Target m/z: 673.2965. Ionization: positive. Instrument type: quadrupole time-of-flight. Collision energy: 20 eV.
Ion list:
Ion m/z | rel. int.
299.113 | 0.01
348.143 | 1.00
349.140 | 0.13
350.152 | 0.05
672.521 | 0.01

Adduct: [2M+Na]+
Formula: C17H19N5O2
